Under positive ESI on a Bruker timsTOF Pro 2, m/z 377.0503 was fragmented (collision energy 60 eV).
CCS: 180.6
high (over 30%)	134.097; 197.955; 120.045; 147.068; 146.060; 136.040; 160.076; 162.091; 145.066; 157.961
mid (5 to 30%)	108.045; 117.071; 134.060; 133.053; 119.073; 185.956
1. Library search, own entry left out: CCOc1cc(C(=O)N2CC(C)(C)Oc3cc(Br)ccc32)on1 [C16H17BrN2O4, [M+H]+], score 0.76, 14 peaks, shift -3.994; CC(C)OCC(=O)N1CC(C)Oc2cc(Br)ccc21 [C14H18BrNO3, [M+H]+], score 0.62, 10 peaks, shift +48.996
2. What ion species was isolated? [M+H]+
3. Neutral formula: C17H17BrN2O3
4. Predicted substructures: amide, benzene ring, aryl bromide
5. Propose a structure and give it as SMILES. CC1(C)CN(C(=O)c2cc(C3CC3)no2)c2ccc(Br)cc2O1
